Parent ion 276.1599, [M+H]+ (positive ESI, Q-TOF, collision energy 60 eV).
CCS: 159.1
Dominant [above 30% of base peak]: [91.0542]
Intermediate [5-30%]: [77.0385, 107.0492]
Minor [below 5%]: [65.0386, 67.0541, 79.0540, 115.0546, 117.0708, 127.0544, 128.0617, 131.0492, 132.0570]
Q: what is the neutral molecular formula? C16H21NO3. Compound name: N-[1-(2,3-dihydro-1-benzofuran-3-yl)ethyl]-1-hydroxycyclopentane-1-carboxamide. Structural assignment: CC(NC(=O)C1(O)CCCC1)C1COc2ccccc21.
